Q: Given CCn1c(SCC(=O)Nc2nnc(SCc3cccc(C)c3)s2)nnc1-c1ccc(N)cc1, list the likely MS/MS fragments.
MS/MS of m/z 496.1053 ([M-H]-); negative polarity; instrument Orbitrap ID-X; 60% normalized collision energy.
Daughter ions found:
MZ | Relative intensity (%)
57.9752 | 52
112.9811 | 7
130.9613 | 100
139.9921 | 4
171.9633 | 3
219.0705 | 27
227.1040 | 4
231.0341 | 3
301.0874 | 7
